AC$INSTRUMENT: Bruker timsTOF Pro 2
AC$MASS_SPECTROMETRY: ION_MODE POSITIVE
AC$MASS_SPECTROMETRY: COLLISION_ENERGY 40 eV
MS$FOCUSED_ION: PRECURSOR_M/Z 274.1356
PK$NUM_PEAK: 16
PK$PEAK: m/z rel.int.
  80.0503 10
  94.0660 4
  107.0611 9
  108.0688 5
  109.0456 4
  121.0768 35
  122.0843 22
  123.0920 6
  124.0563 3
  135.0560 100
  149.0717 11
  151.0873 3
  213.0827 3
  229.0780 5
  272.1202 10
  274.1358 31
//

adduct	[M+H]+
neutral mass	273.1277
precursor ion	C15H17FN3O+
formula	C15H16FN3O
smiles	Cc1ccc(F)cc1NC(=O)c1ccc(N(C)C)nc1
